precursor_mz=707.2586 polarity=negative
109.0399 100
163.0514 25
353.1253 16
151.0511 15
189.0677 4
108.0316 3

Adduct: [2M-H]-
Formula: C18H18N4O4
Fragments: 353.1253 C18H17N4O4-; 189.0677 C10H9N2O2-; 163.0514 C8H7N2O2-; 151.0511 C7H7N2O2-; 109.0399 C5H5N2O-
Groups: amide, methoxy, benzene ring, pyridine
Smiles: COc1ccc(-c2noc(CCCC(=O)Nc3ccncc3O)n2)cc1
Instrument: Bruker timsTOF Pro 2
Collision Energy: 60 eV
Ccs: 249.4
